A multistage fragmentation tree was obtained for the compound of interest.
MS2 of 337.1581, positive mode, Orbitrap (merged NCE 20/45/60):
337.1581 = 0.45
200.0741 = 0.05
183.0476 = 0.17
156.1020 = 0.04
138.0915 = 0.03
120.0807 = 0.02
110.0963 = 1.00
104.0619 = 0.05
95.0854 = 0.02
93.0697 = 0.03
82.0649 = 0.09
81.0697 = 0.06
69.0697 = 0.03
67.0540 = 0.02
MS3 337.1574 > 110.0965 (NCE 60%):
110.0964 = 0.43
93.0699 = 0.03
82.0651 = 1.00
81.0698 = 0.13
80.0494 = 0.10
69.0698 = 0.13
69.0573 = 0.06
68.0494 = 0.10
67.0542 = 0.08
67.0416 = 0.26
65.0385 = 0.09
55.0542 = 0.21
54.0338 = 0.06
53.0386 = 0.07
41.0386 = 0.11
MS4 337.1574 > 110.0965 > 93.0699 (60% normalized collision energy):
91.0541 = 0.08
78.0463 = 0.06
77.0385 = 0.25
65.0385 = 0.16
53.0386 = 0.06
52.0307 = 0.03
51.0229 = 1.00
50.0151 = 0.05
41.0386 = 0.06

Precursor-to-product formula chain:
C17H25N2O3S+ -(C10H13NO3S)-> C7H12N+ -(H3N)-> C7H9+
Q: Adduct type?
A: [M+H]+
Q: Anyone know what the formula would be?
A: C17H24N2O3S
Q: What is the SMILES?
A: CS(=O)(=O)c1ccccc1CCNC(=O)C12CCCC1NCC2
